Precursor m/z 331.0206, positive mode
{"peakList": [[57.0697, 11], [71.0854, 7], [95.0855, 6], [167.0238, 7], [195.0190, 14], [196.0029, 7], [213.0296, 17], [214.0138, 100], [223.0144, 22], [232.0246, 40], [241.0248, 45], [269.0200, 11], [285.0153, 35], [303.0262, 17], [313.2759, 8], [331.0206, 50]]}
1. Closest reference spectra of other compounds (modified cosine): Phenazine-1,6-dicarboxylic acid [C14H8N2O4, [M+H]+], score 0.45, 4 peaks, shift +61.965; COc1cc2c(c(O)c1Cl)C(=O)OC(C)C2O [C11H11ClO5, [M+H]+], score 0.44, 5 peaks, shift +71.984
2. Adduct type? [M+H]+
3. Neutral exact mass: 330.0124
4. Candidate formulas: C15H10N2O3S2 (+0.1 ppm), C17H5F3O4 (-2.0 ppm), C14H6N2O8 (+2.8 ppm); 58 CHNOPSFCl formulas within 5 ppm
5. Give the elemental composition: C14H6N2O8
6. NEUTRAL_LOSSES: CH2O2 (formic acid (or H2O + CO)) to 285.0153
7. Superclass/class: Pyrroloquinolines
8. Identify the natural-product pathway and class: Alkaloids > Nicotinic acid alkaloids
9. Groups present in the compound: carboxylic acid; ketone; pyridine
10. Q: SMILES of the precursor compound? O=C(O)c1cc(C(=O)O)c2c(n1)C(=O)C(=O)c1cc(C(=O)O)[nH]c1-2
11. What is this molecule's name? pyrroloquinoline quinone
12. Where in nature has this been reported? Theonella swinhoei
13. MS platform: Orbitrap ID-X
14. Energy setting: NCE 20/30/60 merged
